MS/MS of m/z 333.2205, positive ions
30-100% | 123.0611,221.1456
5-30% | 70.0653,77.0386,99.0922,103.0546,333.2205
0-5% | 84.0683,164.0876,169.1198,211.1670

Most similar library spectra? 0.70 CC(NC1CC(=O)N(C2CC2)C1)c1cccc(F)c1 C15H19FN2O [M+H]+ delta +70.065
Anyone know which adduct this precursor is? [M+H]+
MolecularFormula: C17H25FN6
Precursor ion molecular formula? C17H26FN6+
Formula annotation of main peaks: 221.1456 C13H18FN2+; 211.1670 C9H19N6+; 123.0611 C8H8F+; 103.0546 C8H7+; 99.0922 C5H11N2+; 77.0386 C6H5+; 70.0653 C4H8N+
Neutral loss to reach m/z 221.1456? C4H8N4
Which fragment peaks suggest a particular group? 77.0386 = phenyl
Rings/DBs: 8
Structure, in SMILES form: CC(c1cccc(F)c1)N1CCN(Cc2nnnn2C(C)C)CC1
Which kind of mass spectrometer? Bruker timsTOF Pro 2
Energy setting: 20/40/60 eV combined
Collision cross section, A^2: 177.8
